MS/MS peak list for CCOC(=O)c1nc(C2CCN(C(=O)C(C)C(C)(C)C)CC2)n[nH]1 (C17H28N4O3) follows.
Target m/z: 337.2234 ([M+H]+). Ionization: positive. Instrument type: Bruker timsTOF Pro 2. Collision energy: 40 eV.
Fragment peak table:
85.102 128 C6H13+
94.065 62 C6H8N+
95.073 25 C6H9N+
111.092 111
123.092 218
153.114 55 C7H13N4+
179.093 999 C8H11N4O+
197.104 68 C8H13N4O2+
223.119 29 C10H15N4O2+
225.135 562 C10H17N4O2+
